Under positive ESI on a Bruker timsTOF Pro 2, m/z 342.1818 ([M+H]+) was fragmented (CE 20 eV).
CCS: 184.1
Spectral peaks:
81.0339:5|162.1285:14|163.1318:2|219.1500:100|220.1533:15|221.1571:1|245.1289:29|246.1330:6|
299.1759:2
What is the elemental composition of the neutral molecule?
C19H23N3O3
Functional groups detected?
amide, urea, benzene ring, pyrrolidine, furan
Connectivity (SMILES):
c1cccc(CC2CCN(C(=O)NCC(=O)NCc3ccco3)C2)c1
